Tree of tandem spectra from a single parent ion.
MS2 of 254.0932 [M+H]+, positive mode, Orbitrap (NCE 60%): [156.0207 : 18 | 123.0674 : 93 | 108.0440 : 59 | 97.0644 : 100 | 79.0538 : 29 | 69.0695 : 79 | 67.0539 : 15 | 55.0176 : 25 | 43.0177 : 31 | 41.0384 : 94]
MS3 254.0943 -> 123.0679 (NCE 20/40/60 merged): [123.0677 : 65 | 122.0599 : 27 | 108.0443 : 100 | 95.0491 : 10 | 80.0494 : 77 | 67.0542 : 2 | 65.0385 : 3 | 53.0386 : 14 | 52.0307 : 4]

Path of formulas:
C13H17ClNO2+ -(C6H8ClO)-> C7H9NO+
formula: C13H16ClNO2
smiles: COc1ccc(NC(=O)C2CC2(C)C)cc1Cl
